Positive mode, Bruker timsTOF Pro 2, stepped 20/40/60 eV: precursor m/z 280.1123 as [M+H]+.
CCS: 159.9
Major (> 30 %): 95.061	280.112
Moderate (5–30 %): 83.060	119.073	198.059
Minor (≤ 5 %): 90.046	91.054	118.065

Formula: C13H17N3O2S
Smiles: Cc1ccc(NCc2ccnn2C)cc1S(C)(=O)=O
